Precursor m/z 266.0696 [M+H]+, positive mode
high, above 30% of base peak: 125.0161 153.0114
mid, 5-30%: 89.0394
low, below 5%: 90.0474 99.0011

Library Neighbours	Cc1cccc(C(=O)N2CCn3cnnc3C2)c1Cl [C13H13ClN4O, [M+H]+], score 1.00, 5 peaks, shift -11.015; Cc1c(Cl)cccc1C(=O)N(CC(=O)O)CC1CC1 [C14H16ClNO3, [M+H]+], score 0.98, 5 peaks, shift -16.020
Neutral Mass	265.0618
Candidate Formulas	C12H12ClN3O2 (+2.0 ppm), C10H8F5N3 (-5.7 ppm), C7H12FN5O3S (-8.2 ppm); 27 CHNOPSFCl formulas within 10 ppm
Formula	C12H12ClN3O2
Fragments	153.0114 C8H6ClO+, 125.0161 C7H6Cl+, 89.0394 C7H5+
Diagnostic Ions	125.0161 = chlorobenzyl
Rdbe	8
Groups	amide; benzene ring; aryl chloride
Smiles	Cc1nc(CNC(=O)c2ccc(C)c(Cl)c2)no1
Instrument	Bruker timsTOF Pro 2
Collision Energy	40 eV
Ccs	159.6
